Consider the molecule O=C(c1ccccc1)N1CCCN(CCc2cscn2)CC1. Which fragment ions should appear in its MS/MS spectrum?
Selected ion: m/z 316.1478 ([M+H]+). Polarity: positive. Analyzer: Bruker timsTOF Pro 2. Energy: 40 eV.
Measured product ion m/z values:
77.0392 17 C6H5+
105.0340 100 C7H5O+
112.0220 12 C5H6NS+
162.0918 14 C10H12NO+
167.0642 3 C8H11N2S+
169.0797 2 C8H13N2S+
174.0918 6 C11H12NO+
188.1074 2 C12H14NO+
CCS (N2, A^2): 172.3
